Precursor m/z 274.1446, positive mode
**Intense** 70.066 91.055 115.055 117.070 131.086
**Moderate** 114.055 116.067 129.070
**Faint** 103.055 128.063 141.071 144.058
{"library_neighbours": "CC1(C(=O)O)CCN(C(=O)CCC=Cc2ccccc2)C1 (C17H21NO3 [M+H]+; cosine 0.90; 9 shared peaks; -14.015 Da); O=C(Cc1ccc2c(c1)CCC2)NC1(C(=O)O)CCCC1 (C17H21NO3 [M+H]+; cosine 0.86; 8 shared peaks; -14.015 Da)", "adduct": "[M+H]+", "candidate_formulas": "C16H19NO3 (+3.0 ppm), C14H16FN5 (-6.0 ppm), C11H20ClN5O (+6.2 ppm), C11H19F4NO2 (+7.8 ppm); 14 CHNOPSFCl formulas within 10 ppm", "formula": "C16H19NO3", "precursor_ion": "C16H20NO3+", "diagnostic_ions": "91.055 = benzyl/tropylium, 70.066 = pyrrolinium (proline/pyrrolidine immonium)", "smiles": "c1ccc(C(C=C)CC(=O)N2CCCC2C(=O)O)cc1", "instrument": "Bruker timsTOF Pro 2", "collision_energy": "40 eV", "ccs": "162.2"}
